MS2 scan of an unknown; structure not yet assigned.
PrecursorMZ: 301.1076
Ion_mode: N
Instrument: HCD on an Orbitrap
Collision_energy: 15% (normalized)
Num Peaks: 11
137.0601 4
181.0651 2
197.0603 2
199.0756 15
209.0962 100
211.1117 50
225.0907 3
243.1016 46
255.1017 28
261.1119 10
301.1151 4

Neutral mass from [M+HCOO]-: 301.1076 - 44.9982 = 256.1094 Da.
Within 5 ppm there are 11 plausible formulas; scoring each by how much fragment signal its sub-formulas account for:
C16H16O3 -2.1 ppm, 100%
C7H18FN4O3P -2.6 ppm, 98%
C8H18ClFN4O2 -3.3 ppm, 98%
C9H13FN6O2 +3.9 ppm, 85%
Rather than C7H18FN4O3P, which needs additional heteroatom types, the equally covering C16H16O3 is selected (-2.1 ppm, RDBE 9).
My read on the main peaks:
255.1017 C16H15O3-, loss of formic acid from the adduct (CH2O2)
243.1016 C15H15O3-, loss of C2H2O2
211.1117 C15H15O-, loss of C2H2O4
209.0962 C15H13O-, loss of C2H4O4
137.0601 C8H9O2-, loss of C9H8O3
Parts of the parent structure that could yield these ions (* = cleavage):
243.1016 *C(C(=O)O)c1cccc(C(O)c2ccccc2)c1
211.1117 *C(C)c1cccc(C(O)c2ccccc2)c1
209.0962 *C(C)c1cccc(C(O)c2ccccc2)c1
137.0601 *c1cccc(C(*)C(=O)O)c1
The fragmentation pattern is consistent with CC(C(=O)O)c1cccc(C(O)c2ccccc2)c1, formula C16H16O3.
